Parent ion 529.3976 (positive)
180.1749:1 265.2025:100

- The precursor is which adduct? [2M+H]+
- Provide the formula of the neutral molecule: C14H24N4O
- The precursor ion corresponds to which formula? C28H49N8O2+
- Write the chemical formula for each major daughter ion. 265.2025 C14H25N4O+
- Candidate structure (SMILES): O=c1nc(CN2CCCC2CCC2CCCC2)[nH][nH]1
- Which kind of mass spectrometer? Bruker timsTOF Pro 2
- Which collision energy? 40 eV
- Collision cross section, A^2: 231.2
